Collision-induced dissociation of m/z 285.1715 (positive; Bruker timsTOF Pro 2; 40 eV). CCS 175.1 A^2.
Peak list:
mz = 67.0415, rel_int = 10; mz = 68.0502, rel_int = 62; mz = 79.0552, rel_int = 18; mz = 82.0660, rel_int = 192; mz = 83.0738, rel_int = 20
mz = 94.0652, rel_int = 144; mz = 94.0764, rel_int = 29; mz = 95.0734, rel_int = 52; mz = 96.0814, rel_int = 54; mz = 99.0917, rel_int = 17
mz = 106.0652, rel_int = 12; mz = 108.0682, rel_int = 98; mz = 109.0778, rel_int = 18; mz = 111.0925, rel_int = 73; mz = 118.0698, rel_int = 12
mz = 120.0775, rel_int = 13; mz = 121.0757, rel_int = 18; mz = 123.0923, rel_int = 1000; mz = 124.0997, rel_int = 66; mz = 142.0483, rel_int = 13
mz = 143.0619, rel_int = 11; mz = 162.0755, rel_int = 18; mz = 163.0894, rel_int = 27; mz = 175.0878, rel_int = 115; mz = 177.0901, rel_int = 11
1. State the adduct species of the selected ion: [M+H]+
2. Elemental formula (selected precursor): C16H21N4O+
3. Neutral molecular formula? C16H20N4O
4. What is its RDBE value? 9
5. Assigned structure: Cc1nn(C)c(C)c1CNc1ccc2c(c1)CCC(=O)N2
